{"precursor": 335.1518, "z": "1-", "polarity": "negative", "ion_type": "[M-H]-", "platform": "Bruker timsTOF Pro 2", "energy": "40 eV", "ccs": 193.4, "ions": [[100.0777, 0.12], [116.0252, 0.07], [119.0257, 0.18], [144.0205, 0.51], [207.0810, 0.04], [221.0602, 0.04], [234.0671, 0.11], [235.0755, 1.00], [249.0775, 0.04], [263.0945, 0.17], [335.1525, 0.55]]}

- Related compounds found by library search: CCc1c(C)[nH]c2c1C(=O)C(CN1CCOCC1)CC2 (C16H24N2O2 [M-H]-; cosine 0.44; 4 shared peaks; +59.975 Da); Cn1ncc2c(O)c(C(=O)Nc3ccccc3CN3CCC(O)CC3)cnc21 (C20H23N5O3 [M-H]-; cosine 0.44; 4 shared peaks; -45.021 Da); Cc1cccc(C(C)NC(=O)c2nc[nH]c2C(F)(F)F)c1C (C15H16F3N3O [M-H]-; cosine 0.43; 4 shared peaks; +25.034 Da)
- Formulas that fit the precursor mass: C19H20N4O2 (+1.3 ppm), C11H21F5N4O2 (+1.8 ppm), C13H22F2N4O4 (-5.5 ppm), C12H25N4O5P (+8.4 ppm); 45 CHNOPSFCl formulas within 10 ppm
- What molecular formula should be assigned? C19H20N4O2
- Identify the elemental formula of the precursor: C19H19N4O2-
- Fragment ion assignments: 263.0945 C15H11N4O-, 249.0775 C14H9N4O-, 234.0671 C14H8N3O-, 144.0205 C7H2N3O-, 119.0257 C6H3N2O-, 116.0252 C6H2N3-, 100.0777 C5H10NO-
- Elucidated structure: CC(C)C(=O)N(C)Cc1ccc(C(=O)Nc2ccc(C#N)cn2)cc1
